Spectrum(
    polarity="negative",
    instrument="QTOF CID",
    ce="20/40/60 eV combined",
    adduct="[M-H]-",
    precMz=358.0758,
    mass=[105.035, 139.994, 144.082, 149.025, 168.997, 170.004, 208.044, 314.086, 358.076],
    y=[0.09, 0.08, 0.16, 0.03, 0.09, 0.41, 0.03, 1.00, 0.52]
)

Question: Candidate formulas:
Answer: C18H17NO5S (+0.9 ppm), C12H19F2NO7S (-5.4 ppm), C17H18N3O2PS (-7.4 ppm); 107 CHNOPSFCl formulas within 10 ppm
Question: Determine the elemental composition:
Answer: C18H17NO5S
Question: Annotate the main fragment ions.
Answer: 314.086 C17H16NO3S-; 170.004 C7H6O3S-; 168.997 C7H5O3S-; 149.025 C8H5O3-; 144.082 C10H10N-; 139.994 C6H4O2S-; 105.035 C7H5O-
Question: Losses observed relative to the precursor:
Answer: CO2 (carbon dioxide) to 314.086
Question: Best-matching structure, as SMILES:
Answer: COc1cc(C(=O)O)ccc1S(=O)(=O)N1CC2(CC2)c2ccccc21
